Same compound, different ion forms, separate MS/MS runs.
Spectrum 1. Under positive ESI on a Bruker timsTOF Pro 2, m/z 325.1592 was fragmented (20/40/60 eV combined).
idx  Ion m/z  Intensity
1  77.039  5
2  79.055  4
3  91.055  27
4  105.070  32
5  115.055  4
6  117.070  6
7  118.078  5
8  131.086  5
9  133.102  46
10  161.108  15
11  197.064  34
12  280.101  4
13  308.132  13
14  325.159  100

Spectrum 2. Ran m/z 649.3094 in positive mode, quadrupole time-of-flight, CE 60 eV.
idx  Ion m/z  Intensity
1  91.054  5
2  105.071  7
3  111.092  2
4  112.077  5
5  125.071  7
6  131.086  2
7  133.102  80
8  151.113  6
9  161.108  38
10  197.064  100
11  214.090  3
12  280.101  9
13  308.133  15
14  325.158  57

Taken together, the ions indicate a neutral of 324.1519 from 325.1592 as [M+H]+, 324.1511 from 649.3094 as [2M+H]+.
What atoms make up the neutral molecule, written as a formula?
C16H24N2O3S
Write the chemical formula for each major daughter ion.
from the [M+H]+ precursor, 308.132 C16H22NO3S+, 197.064 C10H13O2S+, 133.102 C10H13+, 117.070 C9H9+, 77.039 C6H5+
Structure, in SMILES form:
CC(C)(C)c1ccc(S(=O)(=O)NC2CCNC(=O)CC2)cc1
